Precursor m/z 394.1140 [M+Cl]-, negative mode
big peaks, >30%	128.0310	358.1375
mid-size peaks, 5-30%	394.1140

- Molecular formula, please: C19H19F2N3O2
- Major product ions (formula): 358.1375 C19H18F2N3O2-
- What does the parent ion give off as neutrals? ClH (hydrogen chloride) to 358.1375
- Any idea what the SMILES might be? c1ccc(F)c(NC(=O)NCC2CC(=O)N(c3ccc(C)cc3)C2)c1F
- Which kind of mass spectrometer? Orbitrap ID-X
- Collision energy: stepped or merged NCE 15/20/60
